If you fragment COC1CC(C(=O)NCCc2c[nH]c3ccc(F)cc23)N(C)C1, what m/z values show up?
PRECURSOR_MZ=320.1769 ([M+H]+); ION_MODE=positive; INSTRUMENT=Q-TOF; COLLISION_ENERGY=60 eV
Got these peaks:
**Faint (≤ 5 %)** 80.050 [C5H6N+]
**Moderate (5–30 %)** 67.042 [C4H5N+] 114.092 [C6H12NO+]
**Intense (> 30 %)** 82.066 [C5H8N+]
